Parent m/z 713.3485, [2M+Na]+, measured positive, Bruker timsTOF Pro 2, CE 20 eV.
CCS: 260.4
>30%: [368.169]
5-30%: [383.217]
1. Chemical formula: C17H23N5O3
2. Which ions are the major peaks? 368.169 C17H23N5NaO3+
